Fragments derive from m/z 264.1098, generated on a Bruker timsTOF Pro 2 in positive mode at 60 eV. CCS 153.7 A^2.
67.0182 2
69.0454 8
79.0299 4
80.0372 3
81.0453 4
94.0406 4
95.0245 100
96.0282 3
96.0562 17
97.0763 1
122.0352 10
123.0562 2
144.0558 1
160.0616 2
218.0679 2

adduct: [M+H]+
neutral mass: 263.1018
candidate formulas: C6H16F3N5OS (-0.9 ppm), C11H13N5O3 (+2.6 ppm), C9H18N3O4P (-3.7 ppm), C8H17ClF3N3O (+4.9 ppm), C9H10FN9 (-6.8 ppm); 14 CHNOPSFCl formulas within 10 ppm
formula: C11H13N5O3
fragments: 122.0352 C5H4N3O+, 96.0562 C4H6N3+, 95.0245 C4H3N2O+, 94.0406 C4H4N3+, 81.0453 C4H5N2+, 79.0299 C4H3N2+, 69.0454 C3H5N2+
smiles: CCn1nccc1C(=O)Nc1ccn(CC(=O)O)n1
name: 2-[3-(1-ethyl-1H-pyrazole-5-amido)-1H-pyrazol-1-yl]acetic acid
